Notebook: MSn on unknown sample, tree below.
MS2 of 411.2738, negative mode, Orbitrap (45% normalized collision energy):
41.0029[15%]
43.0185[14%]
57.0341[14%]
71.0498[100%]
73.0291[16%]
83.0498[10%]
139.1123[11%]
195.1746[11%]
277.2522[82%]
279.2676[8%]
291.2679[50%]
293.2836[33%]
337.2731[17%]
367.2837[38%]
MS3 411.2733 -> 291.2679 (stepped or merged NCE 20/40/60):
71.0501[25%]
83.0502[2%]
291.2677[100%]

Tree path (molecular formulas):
C23H39O6- -(C3H4O5)-> C20H35O-
Which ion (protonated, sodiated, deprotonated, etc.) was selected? [M-H]-. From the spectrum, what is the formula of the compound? C23H40O6. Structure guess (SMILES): CC(=CC(C)CC(CO)CC(C)CC(C)C(C)O)C=C(CC(C)C(=O)O)C(=O)O.
